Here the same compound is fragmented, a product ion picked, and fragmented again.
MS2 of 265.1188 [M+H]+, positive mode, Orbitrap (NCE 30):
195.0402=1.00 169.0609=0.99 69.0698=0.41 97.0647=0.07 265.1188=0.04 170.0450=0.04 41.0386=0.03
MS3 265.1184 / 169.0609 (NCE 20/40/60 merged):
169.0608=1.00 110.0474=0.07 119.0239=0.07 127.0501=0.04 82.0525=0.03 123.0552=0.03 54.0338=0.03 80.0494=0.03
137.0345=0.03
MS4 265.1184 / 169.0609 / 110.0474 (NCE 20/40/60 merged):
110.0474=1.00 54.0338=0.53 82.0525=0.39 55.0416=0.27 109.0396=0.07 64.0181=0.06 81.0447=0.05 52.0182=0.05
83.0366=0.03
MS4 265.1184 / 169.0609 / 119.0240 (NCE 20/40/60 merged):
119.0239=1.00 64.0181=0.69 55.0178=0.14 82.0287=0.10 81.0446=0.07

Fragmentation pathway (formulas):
C13H17N2O4+, minus C6H8O gives C7H9N2O3+, minus C2H3O2 gives C5H6N2O+
C13H17N2O4+, minus C6H8O gives C7H9N2O3+, minus CH6O2 gives C6H3N2O+
Best-fit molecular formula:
C13H16N2O4
Suggested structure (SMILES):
COC(=O)c1cnc(NC(=O)C(C)C2CC2)c(O)c1
